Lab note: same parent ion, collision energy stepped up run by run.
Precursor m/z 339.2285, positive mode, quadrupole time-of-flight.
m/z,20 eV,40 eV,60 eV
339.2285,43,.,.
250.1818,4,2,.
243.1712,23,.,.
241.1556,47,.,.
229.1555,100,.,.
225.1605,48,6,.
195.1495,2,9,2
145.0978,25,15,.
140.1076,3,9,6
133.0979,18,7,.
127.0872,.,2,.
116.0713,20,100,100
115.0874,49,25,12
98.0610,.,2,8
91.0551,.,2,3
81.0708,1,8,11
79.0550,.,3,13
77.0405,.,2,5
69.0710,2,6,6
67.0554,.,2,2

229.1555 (C11H21N2O3+) is most intense at low collision energy but is overtaken by 116.0713 (C5H10NO2+) at high collision energy.
adduct: [M+H]+
fragments: 243.1712 C12H23N2O3+; 241.1556 C12H21N2O3+; 229.1555 C11H21N2O3+; 225.1605 C12H21N2O2+; 145.0978 C6H13N2O2+; 116.0713 C5H10NO2+; 115.0874 C5H11N2O+; 81.0708 C6H9+
formula: C18H30N2O4
smiles: COCC(=O)N1CCN(C(=O)C2CC(C)C2)CCC12CCOCC2
name: 2-methoxy-1-[10-(3-methylcyclobutanecarbonyl)-3-oxa-7,10-diazaspiro[5.6]dodecan-7-yl]ethan-1-one
